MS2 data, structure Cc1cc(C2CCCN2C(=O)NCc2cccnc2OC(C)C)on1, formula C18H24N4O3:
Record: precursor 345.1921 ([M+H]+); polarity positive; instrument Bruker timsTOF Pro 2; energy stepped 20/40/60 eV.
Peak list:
short	108.0813 [C7H10N+],124.0758 [C7H10NO+]
medium	70.0650 [C4H8N+],80.0494 [C5H6N+],82.0287 [C4H4NO+],136.0761 [C8H10NO+],150.0915 [C9H12NO+],151.0506 [C7H7N2O2+],196.1086 [C9H14N3O2+],303.1454 [C15H19N4O3+]
tall	108.0447 [C6H6NO+],153.1027 [C8H13N2O+]
